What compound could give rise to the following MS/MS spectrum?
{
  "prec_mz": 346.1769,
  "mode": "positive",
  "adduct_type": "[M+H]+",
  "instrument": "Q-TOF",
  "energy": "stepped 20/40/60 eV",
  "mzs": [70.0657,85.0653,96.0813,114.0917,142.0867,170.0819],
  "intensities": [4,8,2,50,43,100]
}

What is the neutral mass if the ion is [M+H]+? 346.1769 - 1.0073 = 345.1696 Da.
47 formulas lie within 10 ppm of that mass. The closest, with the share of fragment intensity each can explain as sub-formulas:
C11H23N9O2S +0.2 ppm, 100%
C15H24FN3O5 -1.1 ppm, 100%
C18H23N3O4 +2.2 ppm, 100%
Candidate C18H23N3O4 preferred (+2.2 ppm, RDBE 9); candidates such as C11H23N9O2S achieve the same coverage only with more heteroatom kinds.
My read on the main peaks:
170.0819 C8H12NO3+, loss of C10H12N2O
142.0867 C7H12NO2+, loss of C11H12N2O2
114.0917 C6H12NO+, loss of C12H12N2O3
85.0653 C5H9O+, loss of C13H15N3O3
70.0657 C4H8N+, loss of C14H16N2O4
Interpreted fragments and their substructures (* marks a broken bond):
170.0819 *C(=O)CN1CCCCC(O)C1=O
142.0867 *CN1CCCCC(O)C1=O
85.0653 *CCCCC(*)O
Final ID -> O=C(CN1CCCCC(O)C1=O)NCCN1C(=O)Cc2ccccc21 | C18H23N3O4
